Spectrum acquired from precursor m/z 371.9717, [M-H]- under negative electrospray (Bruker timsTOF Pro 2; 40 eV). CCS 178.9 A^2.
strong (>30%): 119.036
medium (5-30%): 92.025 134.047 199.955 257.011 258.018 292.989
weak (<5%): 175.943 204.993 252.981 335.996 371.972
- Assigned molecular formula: C12H9Cl2N5O3S
- Assign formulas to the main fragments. 292.989 C11H6ClN4O2S-, 134.047 C5H4N5-, 119.036 C5H3N4-
- Elucidated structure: c1(Cl)cc(S(=O)(=O)Nc2nc3ncccn3n2)c(Cl)cc1OC
